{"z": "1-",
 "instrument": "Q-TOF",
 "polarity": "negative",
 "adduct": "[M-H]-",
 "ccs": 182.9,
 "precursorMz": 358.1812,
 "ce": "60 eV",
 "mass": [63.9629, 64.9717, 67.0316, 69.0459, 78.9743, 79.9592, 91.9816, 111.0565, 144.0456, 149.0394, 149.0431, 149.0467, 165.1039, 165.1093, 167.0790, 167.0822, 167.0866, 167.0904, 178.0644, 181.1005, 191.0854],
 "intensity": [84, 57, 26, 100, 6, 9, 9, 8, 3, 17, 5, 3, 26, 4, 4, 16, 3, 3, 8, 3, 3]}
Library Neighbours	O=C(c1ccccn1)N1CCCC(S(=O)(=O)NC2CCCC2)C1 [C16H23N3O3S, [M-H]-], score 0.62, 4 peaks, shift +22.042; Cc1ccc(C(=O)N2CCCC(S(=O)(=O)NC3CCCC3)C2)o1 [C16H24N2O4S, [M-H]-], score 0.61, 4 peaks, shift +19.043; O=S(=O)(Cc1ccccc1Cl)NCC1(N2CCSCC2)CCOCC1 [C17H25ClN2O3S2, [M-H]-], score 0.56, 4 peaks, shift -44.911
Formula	C16H29N3O4S
Fragments	178.0644 C5H12N3O2S-, 167.0822 C8H11N2O2-, 165.1039 C9H13N2O-, 91.9816 CH2NO2S-, 79.9592 O3S-, 78.9743 HNO2S-, 64.9717 HO2S-, 63.9629 O2S-
Smiles	CN(C1CCCCC1)S(=O)(=O)N1CCN(CC2(C(=O)O)CC2)CC1
